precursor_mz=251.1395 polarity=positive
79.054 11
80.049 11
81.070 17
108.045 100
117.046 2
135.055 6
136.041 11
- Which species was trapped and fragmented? [M+H]+
- Possible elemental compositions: C13H18N2O3 (+1.9 ppm), C10H19FN2O4 (-2.6 ppm), C7H19N6O2P (+6.0 ppm); 10 CHNOPSFCl formulas within 10 ppm
- Proposed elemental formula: C13H18N2O3
- Main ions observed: 136.041 C7H6NO2+; 108.045 C6H6NO+; 81.070 C6H9+; 80.049 C5H6N+; 79.054 C6H7+
- Unsaturation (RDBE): 6
- Connectivity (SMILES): Cc1cc(O)nc(C(=O)NC2CC(O)C2(C)C)c1
- Which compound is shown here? 6-hydroxy-N-(3-hydroxy-2,2-dimethylcyclobutyl)-4-methylpyridine-2-carboxamide
- MS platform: Bruker timsTOF Pro 2
- Energy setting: 40 eV
- CCS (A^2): 165.3
